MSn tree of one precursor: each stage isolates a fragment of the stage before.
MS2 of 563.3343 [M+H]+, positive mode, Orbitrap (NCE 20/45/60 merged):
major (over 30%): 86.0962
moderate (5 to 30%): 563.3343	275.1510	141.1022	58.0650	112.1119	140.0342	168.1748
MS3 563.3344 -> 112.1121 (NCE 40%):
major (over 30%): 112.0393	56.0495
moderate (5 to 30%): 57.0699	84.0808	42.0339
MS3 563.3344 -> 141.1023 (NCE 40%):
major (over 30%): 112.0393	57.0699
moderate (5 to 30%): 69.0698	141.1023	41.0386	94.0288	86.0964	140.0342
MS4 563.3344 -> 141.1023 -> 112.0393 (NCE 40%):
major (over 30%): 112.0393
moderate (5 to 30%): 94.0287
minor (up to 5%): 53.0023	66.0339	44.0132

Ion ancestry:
C31H43N6O4+ -(C24H29N5O4)-> C7H14N+
C31H43N6O4+ -(C24H30N4O3)-> C7H13N2O+
Q: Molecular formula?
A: C31H42N6O4
Q: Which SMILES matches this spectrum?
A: CCN1C(C)(C)CC(Oc2ccc(C(=O)Nc3ccc(NC(=O)Nc4cc(C(C)(C)C)on4)cc3)nc2)CC1(C)C
